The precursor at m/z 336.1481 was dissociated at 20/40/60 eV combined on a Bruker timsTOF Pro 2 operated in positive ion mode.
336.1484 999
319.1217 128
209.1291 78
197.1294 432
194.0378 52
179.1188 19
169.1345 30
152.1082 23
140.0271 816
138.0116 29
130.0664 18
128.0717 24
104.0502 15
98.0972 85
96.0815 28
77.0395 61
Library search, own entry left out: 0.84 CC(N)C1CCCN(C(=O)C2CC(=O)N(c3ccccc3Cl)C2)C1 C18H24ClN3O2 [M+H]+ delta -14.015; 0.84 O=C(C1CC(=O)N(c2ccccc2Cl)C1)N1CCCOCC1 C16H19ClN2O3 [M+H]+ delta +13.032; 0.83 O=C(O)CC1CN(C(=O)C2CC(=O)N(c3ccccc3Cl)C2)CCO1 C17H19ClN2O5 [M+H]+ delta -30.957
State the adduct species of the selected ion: [M+H]+
Possible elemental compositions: C17H22ClN3O2 (+2.3 ppm), C9H20F3N5O5 (-2.5 ppm), C11H21N5O7 (-9.8 ppm); 49 CHNOPSFCl formulas within 10 ppm
Give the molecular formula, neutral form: C17H22ClN3O2
Class-specific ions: 77.0395 = phenyl
Which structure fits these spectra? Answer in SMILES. NCC1CCCN(C(=O)C2CC(=O)N(c3ccccc3Cl)C2)C1
